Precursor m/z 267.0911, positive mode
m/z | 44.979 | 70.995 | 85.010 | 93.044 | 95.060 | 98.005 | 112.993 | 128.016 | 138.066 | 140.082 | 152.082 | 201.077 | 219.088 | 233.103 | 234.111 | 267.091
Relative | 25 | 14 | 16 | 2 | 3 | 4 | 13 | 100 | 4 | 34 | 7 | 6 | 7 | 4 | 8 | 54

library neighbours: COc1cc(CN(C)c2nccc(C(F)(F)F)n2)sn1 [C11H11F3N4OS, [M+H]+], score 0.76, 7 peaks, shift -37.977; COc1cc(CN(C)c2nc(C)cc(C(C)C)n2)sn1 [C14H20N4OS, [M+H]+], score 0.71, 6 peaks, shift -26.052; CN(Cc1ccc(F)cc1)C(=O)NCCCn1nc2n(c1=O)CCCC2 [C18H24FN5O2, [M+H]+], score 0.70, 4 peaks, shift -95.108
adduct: [M+H]+
candidate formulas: C11H14N4O2S (+0.3 ppm), C19H10N2 (-2.2 ppm), C9H16FN2O4P (+2.4 ppm), C8H15FN4O3S (-4.0 ppm), C6H9F3N8O (-5.0 ppm); 12 CHNOPSFCl formulas within 5 ppm
formula: C11H14N4O2S
fragments: 152.082 C7H10N3O+; 140.082 C6H10N3O+; 138.066 C6H8N3O+; 128.016 C5H6NOS+; 98.005 C4H4NS+
rdbe: 7
name: (2-{[(3-methoxy-1,2-thiazol-5-yl)methyl](methyl)amino}pyrimidin-4-yl)methanol
smiles: COc1cc(CN(C)c2nccc(CO)n2)sn1
instrument: Orbitrap ID-X
collision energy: NCE 20/30/60 merged
